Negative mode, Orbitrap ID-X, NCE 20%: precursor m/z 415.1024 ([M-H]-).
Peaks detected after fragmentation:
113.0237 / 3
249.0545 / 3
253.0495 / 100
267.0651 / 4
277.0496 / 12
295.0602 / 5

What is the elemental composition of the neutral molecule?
C21H20O9
Peak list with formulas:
295.0602 C17H11O5-; 277.0496 C17H9O4-; 253.0495 C15H9O4-
Annotated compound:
Chrysophanol-8-O-beta-D-glucopyranoside
Report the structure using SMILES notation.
Cc1cc(O)c2c(c1)C(=O)c1cccc(OC3OC(CO)C(O)C(O)C3O)c1C2=O
